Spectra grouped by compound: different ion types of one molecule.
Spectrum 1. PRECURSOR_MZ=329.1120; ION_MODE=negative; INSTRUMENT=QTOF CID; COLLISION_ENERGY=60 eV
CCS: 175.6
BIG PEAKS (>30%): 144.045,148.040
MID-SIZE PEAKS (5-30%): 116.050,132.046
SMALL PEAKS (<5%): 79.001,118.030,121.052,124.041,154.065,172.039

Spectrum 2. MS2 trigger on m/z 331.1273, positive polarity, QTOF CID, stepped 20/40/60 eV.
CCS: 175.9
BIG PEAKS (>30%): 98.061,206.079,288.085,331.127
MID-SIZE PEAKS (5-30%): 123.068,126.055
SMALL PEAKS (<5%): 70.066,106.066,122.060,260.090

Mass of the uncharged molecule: 330.1193 from 329.1120 as [M-H]-, 330.1200 from 331.1273 as [M+H]+.
Q: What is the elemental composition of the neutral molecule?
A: C15H17F3N2O3
Q: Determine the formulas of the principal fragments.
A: from the [M+H]+ precursor, 288.085 C13H13F3NO3+; 206.079 C9H11F3NO+; 126.055 C6H8NO2+; 123.068 C7H9NO+; 98.061 C5H8NO+
Q: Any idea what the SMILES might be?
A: Cc1ccc(NC(=O)C2CC(=O)N(C)C2)c(OCC(F)(F)F)c1
Q: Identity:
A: 1-methyl-N-[4-methyl-2-(2,2,2-trifluoroethoxy)phenyl]-5-oxopyrrolidine-3-carboxamide
